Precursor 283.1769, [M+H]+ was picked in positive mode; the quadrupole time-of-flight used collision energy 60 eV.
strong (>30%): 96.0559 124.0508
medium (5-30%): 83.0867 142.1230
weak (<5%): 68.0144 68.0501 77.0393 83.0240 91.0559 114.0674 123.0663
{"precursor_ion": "C13H23N4O3+", "formula": "C13H22N4O3", "smiles": "c1(CC(=O)NCC(CC(=O)O)CC(C)C)nc(C)n[nH]1"}
